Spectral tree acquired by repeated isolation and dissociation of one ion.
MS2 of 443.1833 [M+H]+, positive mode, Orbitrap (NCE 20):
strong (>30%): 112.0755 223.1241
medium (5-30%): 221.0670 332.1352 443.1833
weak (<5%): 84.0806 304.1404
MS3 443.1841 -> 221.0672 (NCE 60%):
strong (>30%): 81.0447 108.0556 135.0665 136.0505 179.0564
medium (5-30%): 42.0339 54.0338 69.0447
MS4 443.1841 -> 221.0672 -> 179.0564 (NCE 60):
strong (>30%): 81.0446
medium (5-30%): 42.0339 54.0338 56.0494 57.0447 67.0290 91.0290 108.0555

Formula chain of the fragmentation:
C21H24FN6O4+ -(C12H15FN2O)-> C9H9N4O3+ -(C2H2O)-> C7H7N4O2+
{"formula": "C21H23FN6O4", "smiles": "Cn1c(=O)[nH]c(=O)c2[nH]c(CCC(=O)N3CCC(C(=O)Nc4cccc(F)c4)CC3)nc21"}
